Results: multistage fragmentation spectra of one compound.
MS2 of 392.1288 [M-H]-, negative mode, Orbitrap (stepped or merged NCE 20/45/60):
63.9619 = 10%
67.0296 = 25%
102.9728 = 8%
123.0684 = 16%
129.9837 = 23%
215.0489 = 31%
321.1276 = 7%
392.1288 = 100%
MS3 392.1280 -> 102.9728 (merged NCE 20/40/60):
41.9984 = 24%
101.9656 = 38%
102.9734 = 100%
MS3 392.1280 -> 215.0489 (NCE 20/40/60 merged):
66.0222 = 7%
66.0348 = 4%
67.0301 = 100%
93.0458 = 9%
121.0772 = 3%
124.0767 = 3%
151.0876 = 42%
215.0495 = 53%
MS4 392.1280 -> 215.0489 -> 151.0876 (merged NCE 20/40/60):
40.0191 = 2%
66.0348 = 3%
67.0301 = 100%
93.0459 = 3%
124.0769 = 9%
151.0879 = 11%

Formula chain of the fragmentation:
C18H22N3O5S- -(C10H11NO2)-> C8H11N2O3S- -(O2S)-> C8H11N2O-
{"formula": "C18H23N3O5S", "smiles": "CN(c1cccc(CCC(=O)O)c1)S(=O)(=O)c1cnn(C2CCOCC2)c1"}
